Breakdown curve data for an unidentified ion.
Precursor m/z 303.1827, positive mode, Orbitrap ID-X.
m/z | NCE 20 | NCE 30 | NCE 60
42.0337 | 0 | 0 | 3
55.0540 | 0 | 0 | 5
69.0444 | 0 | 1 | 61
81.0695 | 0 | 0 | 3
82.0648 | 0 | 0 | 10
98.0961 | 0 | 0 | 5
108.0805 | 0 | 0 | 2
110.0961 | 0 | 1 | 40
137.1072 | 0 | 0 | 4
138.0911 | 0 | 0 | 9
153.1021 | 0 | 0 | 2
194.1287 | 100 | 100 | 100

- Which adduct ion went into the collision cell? [M+H]+
- Which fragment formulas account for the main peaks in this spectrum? 194.1287 C10H16N3O+; 110.0961 C7H12N+; 82.0648 C5H8N+; 69.0444 C3H5N2+
- what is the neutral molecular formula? C16H22N4O2
- Compound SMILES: Cc1cc(OCC2CCN(Cc3nc(C)no3)CC2)ccn1
